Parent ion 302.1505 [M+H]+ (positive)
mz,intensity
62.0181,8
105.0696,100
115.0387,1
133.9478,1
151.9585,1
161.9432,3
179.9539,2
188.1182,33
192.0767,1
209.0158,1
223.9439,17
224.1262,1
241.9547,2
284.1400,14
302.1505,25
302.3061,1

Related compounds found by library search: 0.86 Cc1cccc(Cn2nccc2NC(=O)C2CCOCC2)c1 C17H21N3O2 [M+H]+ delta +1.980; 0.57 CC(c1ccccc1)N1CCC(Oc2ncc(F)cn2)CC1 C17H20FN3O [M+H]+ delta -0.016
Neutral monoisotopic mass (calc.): 301.1426
Which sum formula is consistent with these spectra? C16H19N3O3
Which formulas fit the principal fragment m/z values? 284.1400 C16H18N3O2+, 188.1182 C11H14N3+, 105.0696 C8H9+
Structural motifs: carboxylic acid, amide, benzene ring, pyrazole
Resolved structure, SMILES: Cc1ccccc1Cn1ccc(NC(=O)CCCC(=O)O)n1
Which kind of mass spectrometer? Orbitrap ID-X
Energy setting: NCE 20%
